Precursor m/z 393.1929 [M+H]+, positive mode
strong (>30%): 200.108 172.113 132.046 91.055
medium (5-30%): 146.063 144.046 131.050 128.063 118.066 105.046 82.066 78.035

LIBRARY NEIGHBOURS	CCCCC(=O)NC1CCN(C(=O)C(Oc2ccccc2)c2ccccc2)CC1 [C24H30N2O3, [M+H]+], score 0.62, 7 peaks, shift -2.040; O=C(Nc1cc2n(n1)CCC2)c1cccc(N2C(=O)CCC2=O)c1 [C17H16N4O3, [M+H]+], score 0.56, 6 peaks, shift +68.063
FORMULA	C22H24N4O3
FRAGMENTS	200.108 C13H14NO+; 172.113 C12H14N+; 91.055 C7H7+
RDBE	13
SMILES	CCOC(C(=O)N1CCC(c2nc(-c3ccccn3)no2)CC1)c1ccccc1
INSTRUMENT	Bruker timsTOF Pro 2
COLLISION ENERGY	60 eV
CCS	184.4
